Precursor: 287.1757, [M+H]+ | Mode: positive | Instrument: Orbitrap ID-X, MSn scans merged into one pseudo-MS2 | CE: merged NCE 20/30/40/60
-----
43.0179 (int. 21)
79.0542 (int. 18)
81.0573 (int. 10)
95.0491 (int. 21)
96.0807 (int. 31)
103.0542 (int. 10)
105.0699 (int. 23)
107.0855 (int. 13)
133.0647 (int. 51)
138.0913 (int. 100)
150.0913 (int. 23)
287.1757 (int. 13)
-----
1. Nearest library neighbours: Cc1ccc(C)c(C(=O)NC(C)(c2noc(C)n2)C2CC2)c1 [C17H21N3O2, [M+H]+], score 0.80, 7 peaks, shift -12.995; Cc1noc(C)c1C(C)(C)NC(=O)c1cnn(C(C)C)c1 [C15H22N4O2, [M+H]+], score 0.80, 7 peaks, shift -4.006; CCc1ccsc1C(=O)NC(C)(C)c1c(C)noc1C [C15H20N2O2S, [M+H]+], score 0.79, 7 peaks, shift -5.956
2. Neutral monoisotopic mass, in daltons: 286.1681
3. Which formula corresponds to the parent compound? C17H22N2O2
4. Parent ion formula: C17H23N2O2+
5. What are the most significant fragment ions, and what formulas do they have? 150.0913 C9H12NO+; 138.0913 C8H12NO+; 133.0647 C9H9O+; 107.0855 C8H11+; 105.0699 C8H9+; 103.0542 C8H7+; 96.0807 C6H10N+; 95.0491 C6H7O+
6. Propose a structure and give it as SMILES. CCC(NC(=O)c1ccc(C)cc1C)c1c(C)noc1C
